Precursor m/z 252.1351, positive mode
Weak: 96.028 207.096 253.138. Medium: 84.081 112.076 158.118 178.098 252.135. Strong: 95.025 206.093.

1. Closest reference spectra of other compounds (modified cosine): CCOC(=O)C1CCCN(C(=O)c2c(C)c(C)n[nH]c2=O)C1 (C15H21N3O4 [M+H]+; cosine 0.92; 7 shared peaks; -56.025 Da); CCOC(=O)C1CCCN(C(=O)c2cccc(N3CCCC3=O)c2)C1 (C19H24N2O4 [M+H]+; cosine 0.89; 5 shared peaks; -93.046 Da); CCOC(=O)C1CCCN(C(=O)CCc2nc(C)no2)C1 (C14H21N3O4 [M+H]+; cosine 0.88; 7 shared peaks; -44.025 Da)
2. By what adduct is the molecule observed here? [M+H]+
3. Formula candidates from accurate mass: C12H17N3O3 (+3.3 ppm), C10H19F2N3S (+4.2 ppm), C10H14FN7 (-6.6 ppm); 8 CHNOPSFCl formulas within 10 ppm
4. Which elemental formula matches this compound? C12H17N3O3
5. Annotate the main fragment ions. 206.093 C10H12N3O2+; 178.098 C9H12N3O+; 158.118 C8H16NO2+; 112.076 C6H10NO+; 95.025 C4H3N2O+; 84.081 C5H10N+
6. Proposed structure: n1[nH]ccc1C(=O)N1CCCC(C(=O)OCC)C1
7. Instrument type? Bruker timsTOF Pro 2
8. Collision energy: 20/40/60 eV combined
